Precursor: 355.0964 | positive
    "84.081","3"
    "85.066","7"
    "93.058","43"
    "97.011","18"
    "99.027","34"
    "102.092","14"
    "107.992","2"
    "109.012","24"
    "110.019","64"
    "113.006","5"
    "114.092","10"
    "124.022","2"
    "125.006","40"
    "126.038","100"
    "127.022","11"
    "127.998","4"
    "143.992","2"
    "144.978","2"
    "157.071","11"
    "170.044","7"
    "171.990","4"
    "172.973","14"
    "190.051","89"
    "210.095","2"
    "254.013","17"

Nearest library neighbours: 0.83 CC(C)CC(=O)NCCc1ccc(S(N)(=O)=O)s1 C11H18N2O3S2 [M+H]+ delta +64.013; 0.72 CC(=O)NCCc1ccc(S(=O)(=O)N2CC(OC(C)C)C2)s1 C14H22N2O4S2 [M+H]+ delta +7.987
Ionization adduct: [M+H]+
Predicted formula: C13H20F2N2O3S2
Which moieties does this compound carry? amide; sulfonamide; thiophene
Write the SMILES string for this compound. CC(C)(C)C(=O)NCCc1ccc(S(=O)(=O)NCC(F)F)s1
MS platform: Bruker timsTOF Pro 2
CE: 40 eV
Collision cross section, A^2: 177.8
